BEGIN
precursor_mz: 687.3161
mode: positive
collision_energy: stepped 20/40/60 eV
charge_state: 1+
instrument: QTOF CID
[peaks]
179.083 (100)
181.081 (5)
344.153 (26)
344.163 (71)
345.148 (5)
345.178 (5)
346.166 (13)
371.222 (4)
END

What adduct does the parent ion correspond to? [2M+H]+. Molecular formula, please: C18H21N3O4. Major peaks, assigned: 179.083 C9H11N2O2+. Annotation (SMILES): COc1ccc2c(c1)OCCN2C(=O)c1n[nH]c2c1CC(C)OC2C.
